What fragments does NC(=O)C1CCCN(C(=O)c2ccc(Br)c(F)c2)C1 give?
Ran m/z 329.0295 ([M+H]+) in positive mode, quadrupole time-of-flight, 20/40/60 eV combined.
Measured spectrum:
strong (>30%): 172.940 [C6H3BrF+] 200.936 [C7H3BrFO+] 312.003 [C13H12BrFNO2+]
medium (5-30%): 94.022 [C6H3F+] 284.009 [C12H12BrFNO+] 329.030 [C13H15BrFN2O2+]
weak (<5%): 199.964
Collision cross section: 162.2
